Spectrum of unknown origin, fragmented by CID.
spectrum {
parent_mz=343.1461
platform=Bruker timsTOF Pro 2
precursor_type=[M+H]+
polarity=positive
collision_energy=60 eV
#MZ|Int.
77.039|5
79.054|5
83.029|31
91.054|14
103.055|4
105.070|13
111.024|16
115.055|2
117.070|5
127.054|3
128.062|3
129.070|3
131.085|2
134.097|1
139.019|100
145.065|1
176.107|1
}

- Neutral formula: C19H19FN2O3
- Any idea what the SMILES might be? CN1C(=O)CC(CNC(=O)c2ccc(O)cc2F)C1c1ccccc1
